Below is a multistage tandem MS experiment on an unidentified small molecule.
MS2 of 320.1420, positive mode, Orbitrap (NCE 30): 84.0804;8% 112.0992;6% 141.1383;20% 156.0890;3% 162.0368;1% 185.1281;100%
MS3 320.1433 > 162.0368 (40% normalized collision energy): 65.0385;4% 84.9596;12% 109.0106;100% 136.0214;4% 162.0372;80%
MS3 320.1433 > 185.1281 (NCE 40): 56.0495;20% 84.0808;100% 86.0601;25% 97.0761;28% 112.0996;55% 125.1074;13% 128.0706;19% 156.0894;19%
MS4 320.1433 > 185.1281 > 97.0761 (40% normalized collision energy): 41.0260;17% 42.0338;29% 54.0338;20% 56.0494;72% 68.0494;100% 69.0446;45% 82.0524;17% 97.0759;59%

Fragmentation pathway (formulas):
C16H22N3O2S+ -(C7H14N2O2)-> C9H8NS+
C16H22N3O2S+ -(C7H5NS)-> C9H17N2O2+ -(C4H8O2)-> C5H9N2+
Adduct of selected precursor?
[M+H]+
Formula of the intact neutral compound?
C16H21N3O2S
Structure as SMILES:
CC(c1nc2ccccc2s1)N1CCN(CCC(=O)O)CC1
